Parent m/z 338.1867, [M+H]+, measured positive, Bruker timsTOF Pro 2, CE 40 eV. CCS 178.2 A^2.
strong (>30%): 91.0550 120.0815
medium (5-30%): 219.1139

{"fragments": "219.1139 C12H15N2O2+; 120.0815 C8H10N+; 91.0550 C7H7+", "formula": "C20H23N3O2", "smiles": "Cc1cccc(CCNC(=O)C2CC(=O)N(Cc3ccccc3)C2)n1"}
